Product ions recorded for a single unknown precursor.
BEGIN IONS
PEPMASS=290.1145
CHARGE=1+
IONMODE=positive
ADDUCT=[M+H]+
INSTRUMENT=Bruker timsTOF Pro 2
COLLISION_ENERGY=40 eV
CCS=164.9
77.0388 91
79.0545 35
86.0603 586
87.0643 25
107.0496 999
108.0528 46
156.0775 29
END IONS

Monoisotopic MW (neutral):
289.1063
Annotated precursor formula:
C14H16N3O4+
Which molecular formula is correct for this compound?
C14H15N3O4
Identify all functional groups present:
amide, phenol, benzene ring, morpholine
Structure, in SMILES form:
n1conc1C1COCCN1C(=O)Cc1cccc(O)c1
